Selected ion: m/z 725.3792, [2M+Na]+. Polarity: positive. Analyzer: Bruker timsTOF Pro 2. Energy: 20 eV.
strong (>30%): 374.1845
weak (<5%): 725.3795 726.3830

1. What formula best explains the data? C21H25N3O2
